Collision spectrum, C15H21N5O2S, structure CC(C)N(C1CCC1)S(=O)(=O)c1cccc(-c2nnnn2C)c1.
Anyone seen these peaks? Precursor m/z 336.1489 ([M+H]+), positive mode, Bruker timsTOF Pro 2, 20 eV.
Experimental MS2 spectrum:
> 30 %: m/z 293.1330, 336.1502 [C15H22N5O2S+]
5–30 %: m/z 279.1170, 282.1031 [C11H16N5O2S+], 294.1186
≤ 5 %: m/z 112.1125 [C7H14N+], 182.0278, 225.0699, 237.0697, 239.0859, 251.0855
CCS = 183.3
